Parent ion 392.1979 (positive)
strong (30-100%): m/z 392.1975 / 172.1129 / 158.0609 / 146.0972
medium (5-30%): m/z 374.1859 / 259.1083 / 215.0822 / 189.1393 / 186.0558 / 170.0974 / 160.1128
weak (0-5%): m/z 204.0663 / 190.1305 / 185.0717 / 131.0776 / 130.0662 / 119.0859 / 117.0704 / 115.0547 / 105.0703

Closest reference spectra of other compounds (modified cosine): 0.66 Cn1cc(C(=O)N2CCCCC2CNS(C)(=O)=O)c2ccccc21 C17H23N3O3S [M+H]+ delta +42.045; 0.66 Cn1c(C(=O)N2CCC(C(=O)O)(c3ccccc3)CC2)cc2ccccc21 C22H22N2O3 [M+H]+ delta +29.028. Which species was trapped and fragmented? [M+H]+. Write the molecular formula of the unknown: C23H25N3O3. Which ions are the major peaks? 259.1083 C14H15N2O3+; 186.0558 C11H8NO2+; 172.1129 C12H14N+; 158.0609 C10H8NO+; 146.0972 C10H12N+. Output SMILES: COc1ccc2nc(C(=O)NCC(O)CN3CCc4ccccc4C3)ccc2c1. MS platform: Bruker timsTOF Pro 2. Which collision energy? stepped 20/40/60 eV. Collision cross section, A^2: 200.8.
